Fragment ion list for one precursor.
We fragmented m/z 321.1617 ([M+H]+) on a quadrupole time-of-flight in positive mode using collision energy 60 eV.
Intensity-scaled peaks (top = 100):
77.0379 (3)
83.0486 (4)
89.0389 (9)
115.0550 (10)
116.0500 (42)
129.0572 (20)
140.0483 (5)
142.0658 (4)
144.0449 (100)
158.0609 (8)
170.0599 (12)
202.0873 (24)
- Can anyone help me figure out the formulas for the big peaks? 144.0449 C9H6NO+; 129.0572 C9H7N+; 116.0500 C8H6N+
- Substructure-indicative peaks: 77.0379 = phenyl
- Identify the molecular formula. C17H21FN2O3
- What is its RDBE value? 8
- Which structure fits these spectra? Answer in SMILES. COCCn1cc(C(=O)N2CC(F)CC2CO)c2ccccc21
